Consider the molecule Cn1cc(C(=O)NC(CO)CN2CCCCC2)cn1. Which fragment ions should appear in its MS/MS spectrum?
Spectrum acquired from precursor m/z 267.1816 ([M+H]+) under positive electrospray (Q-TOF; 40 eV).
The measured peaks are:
BEGIN PEAKS
98.097	8 <C6H12N+>
108.056	36 <C5H6N3+>
109.040	100 <C5H5N2O+>
124.112	2 <C8H14N+>
134.072	4 <C7H8N3+>
136.087	5 <C7H10N3+>
182.093	42 <C8H12N3O2+>
END PEAKS
Collision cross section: 163.7
